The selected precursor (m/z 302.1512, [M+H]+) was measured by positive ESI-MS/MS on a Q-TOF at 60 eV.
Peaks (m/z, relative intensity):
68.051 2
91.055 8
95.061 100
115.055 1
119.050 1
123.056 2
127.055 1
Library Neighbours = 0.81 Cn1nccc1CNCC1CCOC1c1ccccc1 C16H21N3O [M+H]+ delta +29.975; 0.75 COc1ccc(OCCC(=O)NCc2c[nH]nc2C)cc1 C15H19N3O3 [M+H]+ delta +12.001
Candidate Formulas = C16H19N3O3 (+4.3 ppm), C11H25F2N3S2 (-6.2 ppm), C8H23N5O5S (+6.4 ppm), C13H20F5NO (-8.6 ppm); 29 CHNOPSFCl formulas within 10 ppm
Formula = C16H19N3O3
Fragments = 95.061 C5H7N2+; 91.055 C7H7+
Smiles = Cn1cc(CC(=O)N2CCOc3ccccc3C2CO)cn1
